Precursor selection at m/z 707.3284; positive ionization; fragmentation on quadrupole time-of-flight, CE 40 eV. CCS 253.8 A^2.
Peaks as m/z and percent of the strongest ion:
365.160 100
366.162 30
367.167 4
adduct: [2M+Na]+
neutral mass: 342.1692
formula: C18H22N4O3
fragments: 365.160 C18H22N4NaO3+
